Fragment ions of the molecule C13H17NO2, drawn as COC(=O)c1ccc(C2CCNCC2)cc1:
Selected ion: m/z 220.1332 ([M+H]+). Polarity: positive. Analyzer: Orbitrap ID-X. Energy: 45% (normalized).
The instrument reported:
m/z & 相対強度 \\
42.0336 & 8 \\
55.0540 & 18 \\
56.0492 & 58 \\
67.0539 & 6 \\
82.0647 & 4 \\
84.0804 & 73 \\
91.0539 & 10 \\
105.0695 & 8 \\
117.0696 & 6 \\
129.0695 & 4 \\
131.0853 & 6 \\
137.0594 & 3 \\
143.0853 & 4 \\
144.0931 & 3 \\
149.0594 & 11 \\
159.0800 & 5 \\
163.0752 & 7 \\
171.0800 & 3 \\
191.1067 & 4 \\
220.1333 & 100 \\
